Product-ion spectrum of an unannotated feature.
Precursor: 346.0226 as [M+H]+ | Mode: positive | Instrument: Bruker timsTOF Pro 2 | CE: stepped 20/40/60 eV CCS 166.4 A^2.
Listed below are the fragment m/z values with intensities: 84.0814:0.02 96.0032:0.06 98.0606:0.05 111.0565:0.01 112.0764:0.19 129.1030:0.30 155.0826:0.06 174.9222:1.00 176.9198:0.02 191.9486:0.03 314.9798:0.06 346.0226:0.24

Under [M+H]+, neutral M equals 346.0226 - 1.0073 = 345.0153 Da.
The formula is C12H16BrN3O2S (+1.9 ppm, RDBE 6).
Peak-by-peak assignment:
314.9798 C11H12BrN2O2S+, loss of methylamine (CH5N)
174.9222 C5H4BrS+, loss of C7H13N3O2
155.0826 C7H11N2O2+, loss of C5H6BrNS
129.1030 C6H13N2O+, loss of C6H4BrNOS
112.0764 C6H10NO+, loss of C6H7BrN2OS
98.0606 C5H8NO+, loss of C7H9BrN2OS
96.0032 C5H4S+, loss of C7H13BrN3O2
Which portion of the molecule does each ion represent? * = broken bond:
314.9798 *CC(CCC(*)=O)NC(=O)NCc1ccsc1Br
174.9222 *Cc1ccsc1Br
155.0826 *C(=O)NC1CCC(=O)N(C)C1
129.1030 *NC1CCC(=O)N(C)C1
What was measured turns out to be CN1CC(NC(=O)NCc2ccsc2Br)CCC1=O, i.e. C12H16BrN3O2S.
